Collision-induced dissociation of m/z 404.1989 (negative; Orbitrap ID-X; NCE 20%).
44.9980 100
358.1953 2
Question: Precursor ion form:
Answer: [M+HCOO]-
Question: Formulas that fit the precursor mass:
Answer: C20H26FN3O2 (-0.6 ppm), C15H27ClFN7 (+1.8 ppm), C13H23F2N9O (+3.7 ppm), C15H29N5O3S (+4.4 ppm); 18 CHNOPSFCl formulas within 5 ppm
Question: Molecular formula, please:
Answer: C20H26FN3O2
Question: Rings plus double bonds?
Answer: 9
Question: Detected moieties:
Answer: amide; urea; benzene ring; piperidine; aryl fluoride
Question: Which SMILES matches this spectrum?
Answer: O=C(NCC1(c2ccc(F)cc2)CC1)NC1CCN(C(=O)C2CC2)CC1
